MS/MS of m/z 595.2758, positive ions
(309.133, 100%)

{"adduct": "[2M+Na]+", "neutral_mass": "286.1430", "formula": "C15H18N4O2", "instrument": "Bruker timsTOF Pro 2", "collision_energy": "20/40/60 eV combined", "ccs": "237.1"}
